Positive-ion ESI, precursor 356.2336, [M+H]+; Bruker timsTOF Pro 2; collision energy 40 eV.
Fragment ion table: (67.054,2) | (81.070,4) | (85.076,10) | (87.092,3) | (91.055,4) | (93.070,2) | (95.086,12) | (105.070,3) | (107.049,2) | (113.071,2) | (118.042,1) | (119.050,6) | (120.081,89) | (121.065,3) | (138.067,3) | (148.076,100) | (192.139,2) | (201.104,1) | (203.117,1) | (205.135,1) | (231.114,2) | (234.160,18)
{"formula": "C21H29N3O2", "smiles": "CNC(=O)c1ccc(CN2CCN(C(=O)CC3CCC4CC34)CC2)cc1"}
